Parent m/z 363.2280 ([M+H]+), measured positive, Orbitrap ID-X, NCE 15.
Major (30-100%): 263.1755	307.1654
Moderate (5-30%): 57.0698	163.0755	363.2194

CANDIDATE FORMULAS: C20H30N2O4 (+0.5 ppm), C10H28F2N8O4 (+1.6 ppm), C23H29F3 (-3.9 ppm); 16 CHNOPSFCl formulas within 5 ppm
FORMULA: C20H30N2O4
DIAGNOSTIC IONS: 57.0698 = butyl cation
SMILES: COC(=O)Cc1ccc(CN2CCN(C(=O)OC(C)(C)C)C(C)C2)cc1
